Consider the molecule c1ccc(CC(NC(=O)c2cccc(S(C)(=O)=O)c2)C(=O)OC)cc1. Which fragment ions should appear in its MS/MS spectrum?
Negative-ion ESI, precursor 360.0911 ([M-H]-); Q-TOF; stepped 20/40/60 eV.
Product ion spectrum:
strong (>30%): 328.064 360.091
medium (5-30%): 130.030 193.992 195.000 269.037
weak (<5%): 140.996 193.020 269.047
Collision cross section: 192.1
